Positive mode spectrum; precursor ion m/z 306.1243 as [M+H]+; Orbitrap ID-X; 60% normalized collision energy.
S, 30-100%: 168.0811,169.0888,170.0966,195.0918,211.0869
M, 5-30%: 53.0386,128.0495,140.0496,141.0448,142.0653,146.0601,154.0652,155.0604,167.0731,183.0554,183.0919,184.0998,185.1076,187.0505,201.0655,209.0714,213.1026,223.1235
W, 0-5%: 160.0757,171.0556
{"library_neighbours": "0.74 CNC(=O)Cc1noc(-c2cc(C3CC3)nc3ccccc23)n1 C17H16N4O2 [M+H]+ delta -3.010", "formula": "C18H15N3O2", "fragments": "211.0869 C13H11N2O+, 170.0966 C12H12N+, 169.0888 C12H11N+", "name": "2-cyclopropyl-N'-(3-furylmethylene)quinoline-4-carbohydrazide", "smiles": "C1(c2cc(C(=O)NN=Cc3ccoc3)c3ccccc3n2)CC1"}
